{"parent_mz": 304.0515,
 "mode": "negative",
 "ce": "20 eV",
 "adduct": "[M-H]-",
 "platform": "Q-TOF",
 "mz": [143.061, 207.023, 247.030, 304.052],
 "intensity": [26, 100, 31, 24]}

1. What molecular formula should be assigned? C12H11N5O3S
2. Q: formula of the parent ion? C12H10N5O3S-
3. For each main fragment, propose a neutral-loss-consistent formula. 207.023 C9H7N2O2S-, 143.061 C9H7N2-
4. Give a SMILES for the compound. Cc1nc(NS(=O)(=O)c2cnn(-c3ccccc3)c2)no1
